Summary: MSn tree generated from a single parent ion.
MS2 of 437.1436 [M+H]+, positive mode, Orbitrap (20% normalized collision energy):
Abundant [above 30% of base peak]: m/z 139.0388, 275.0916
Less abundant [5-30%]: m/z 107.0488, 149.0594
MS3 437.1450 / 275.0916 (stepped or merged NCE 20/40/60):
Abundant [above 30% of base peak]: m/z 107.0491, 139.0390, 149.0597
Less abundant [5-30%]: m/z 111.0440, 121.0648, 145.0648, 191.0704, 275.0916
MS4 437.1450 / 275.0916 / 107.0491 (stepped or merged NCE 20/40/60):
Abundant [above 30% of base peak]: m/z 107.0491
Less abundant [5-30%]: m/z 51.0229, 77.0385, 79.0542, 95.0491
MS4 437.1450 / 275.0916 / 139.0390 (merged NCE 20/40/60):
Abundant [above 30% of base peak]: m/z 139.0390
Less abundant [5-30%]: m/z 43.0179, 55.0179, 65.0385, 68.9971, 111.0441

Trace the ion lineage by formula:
C21H25O10+, minus C6H10O5 gives C15H15O5+, minus C8H8O4 gives C7H7O+
C21H25O10+, minus C6H10O5 gives C15H15O5+, minus C8H8O2 gives C7H7O3+
formula: C21H24O10
class: Phenylpropanoids and polyketides > Flavonoids > Flavonoid glycosides
smiles: OCC1OC(Oc2cc(O)c3c(c2)OC(c2ccc(O)cc2)C(O)C3)C(O)C(O)C1O
